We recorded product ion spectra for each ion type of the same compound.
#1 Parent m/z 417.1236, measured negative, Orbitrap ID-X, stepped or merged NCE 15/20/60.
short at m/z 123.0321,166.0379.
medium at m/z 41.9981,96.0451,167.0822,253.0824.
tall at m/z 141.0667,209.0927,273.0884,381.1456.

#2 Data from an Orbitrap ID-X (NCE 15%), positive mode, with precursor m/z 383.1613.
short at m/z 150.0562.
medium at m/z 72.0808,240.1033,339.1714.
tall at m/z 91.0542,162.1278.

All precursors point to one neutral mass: 382.1542 from 417.1236 as [M+Cl]-, 382.1540 from 383.1613 as [M+H]+.
1. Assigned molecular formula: C18H23FN2O6
2. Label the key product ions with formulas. from the [M+Cl]- precursor, 381.1456 C18H22FN2O6-; 273.0884 C14H13N2O4-; 209.0927 C10H13N2O3-; 141.0667 C6H9N2O2-; 41.9981 CNO-
3. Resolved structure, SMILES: CC(C)C(NC(=O)OCc1ccccc1)C(=O)NC(CC(=O)O)C(=O)CF
